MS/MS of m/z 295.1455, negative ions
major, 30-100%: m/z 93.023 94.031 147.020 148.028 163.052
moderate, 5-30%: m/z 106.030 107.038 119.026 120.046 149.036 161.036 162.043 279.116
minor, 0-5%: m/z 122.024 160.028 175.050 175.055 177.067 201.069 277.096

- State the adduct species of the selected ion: [M-H]-
- Elemental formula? C18H20N2O2
- Peak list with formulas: 279.116 C17H15N2O2-, 163.052 C8H7N2O2-, 149.036 C7H5N2O2-, 148.028 C7H4N2O2-, 147.020 C7H3N2O2-, 107.038 C6H5NO-, 94.031 C5H4NO-, 93.023 C5H3NO-
- Functional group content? amide; benzene ring; pyridine; piperidine
- Identify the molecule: 5-(3-methyl-3-phenylpiperidine-1-carbonyl)pyridin-3-ol
- Top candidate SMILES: CC1(c2ccccc2)CCCN(C(=O)c2cncc(O)c2)C1
- Which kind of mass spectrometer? Bruker timsTOF Pro 2
- CE: 60 eV
- Collision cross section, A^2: 178.0
